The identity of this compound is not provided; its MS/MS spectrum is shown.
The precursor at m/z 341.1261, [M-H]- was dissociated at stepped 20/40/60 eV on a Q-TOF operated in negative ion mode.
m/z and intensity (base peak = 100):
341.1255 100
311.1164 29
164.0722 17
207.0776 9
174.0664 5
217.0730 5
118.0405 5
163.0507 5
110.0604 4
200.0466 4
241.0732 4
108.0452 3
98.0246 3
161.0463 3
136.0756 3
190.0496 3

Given [M-H]-, one obtains M = 341.1261 + 1.0073 = 342.1334 Da.
A 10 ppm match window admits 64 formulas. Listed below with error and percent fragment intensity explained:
C10H18N10O2S -0.3 ppm, 100%
C17H18N4O4 +1.7 ppm, 100%
C15H23N2O5P -3.2 ppm, 100%
Parsimony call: C17H18N4O4 (+1.7 ppm, RDBE 11) beats C10H18N10O2S, which covers the fragments equally but needs more heteroatom kinds.
The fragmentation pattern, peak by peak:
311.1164 C16H15N4O3-, loss of formaldehyde (CH2O)
241.0732 C12H9N4O2-, loss of C5H8O2
217.0730 C10H9N4O2-, loss of C7H8O2
200.0466 C10H6N3O2-, loss of C7H11NO2
174.0664 C9H8N3O-, loss of C8H9NO3
164.0722 C9H10NO2-, loss of C8H7N3O2
118.0405 C6H4N3-, loss of C11H13NO4
110.0604 C6H8NO-, loss of C11H9N3O3
108.0452 C6H6NO-, loss of C11H11N3O3
Portions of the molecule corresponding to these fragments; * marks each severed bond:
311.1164 *CC(NC(=O)CCc1nc(-c2ccccn2)no1)c1ccco1
241.0732 *CC(*)NC(=O)CCc1nc(-c2ccccn2)no1
217.0730 *NC(=O)CCc1nc(-c2ccccn2)no1
200.0466 *C(=O)CCc1nc(-c2ccccn2)no1
The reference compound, O=C(CCc1nc(-c2ccccn2)no1)NC(CCO)c1ccco1, has the formula C17H18N4O4.
